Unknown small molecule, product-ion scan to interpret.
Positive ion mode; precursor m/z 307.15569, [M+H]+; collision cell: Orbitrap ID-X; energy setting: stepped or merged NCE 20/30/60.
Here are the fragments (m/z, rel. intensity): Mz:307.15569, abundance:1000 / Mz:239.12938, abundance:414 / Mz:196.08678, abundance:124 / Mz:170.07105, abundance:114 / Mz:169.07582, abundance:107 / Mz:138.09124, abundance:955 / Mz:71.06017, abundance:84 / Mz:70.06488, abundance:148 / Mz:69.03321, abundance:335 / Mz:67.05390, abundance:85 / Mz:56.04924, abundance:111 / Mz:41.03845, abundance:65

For [M+H]+ the neutral molecule weighs 307.15569 - 1.0073 = 306.1484.
Candidates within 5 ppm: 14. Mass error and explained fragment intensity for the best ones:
C18H18N4O +1.2 ppm, 100%
C8H16F2N10O +2.5 ppm, 100%
C10H22N6O3S +3.3 ppm, 96%
C16H23N2O2P -4.2 ppm, 91%
Tie-break: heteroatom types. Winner C18H18N4O (+1.2 ppm, RDBE 12); runner-up C8H16F2N10O needs more element kinds.
Observed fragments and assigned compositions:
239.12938 C14H15N4+, loss of C4H4O
196.08678 C12H10N3+, loss of C6H9NO
170.07105 C10H8N3+, loss of C8H11NO
169.07582 C11H9N2+, loss of C7H10N2O
138.09124 C8H12NO+, loss of C10H7N3
70.06488 C4H8N+, loss of C14H11N3O
69.03321 C4H5O+, loss of C14H14N4
56.04924 C3H6N+, loss of C15H13N3O
41.03845 C3H5+, loss of C15H14N4O
Correct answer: N#Cc1cnc2ccccc2c1N1CCN(C(=O)C2CC2)CC1 with formula C18H18N4O
